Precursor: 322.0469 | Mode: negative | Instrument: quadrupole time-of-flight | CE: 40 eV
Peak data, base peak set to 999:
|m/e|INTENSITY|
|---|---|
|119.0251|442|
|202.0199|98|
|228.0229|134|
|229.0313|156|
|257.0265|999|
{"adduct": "[M-H]-", "formula": "C14H11F2N3O2S", "smiles": "O(CC(F)F)c1ccc(-c2nc3scc(C)c3c(=O)[nH]2)nc1"}
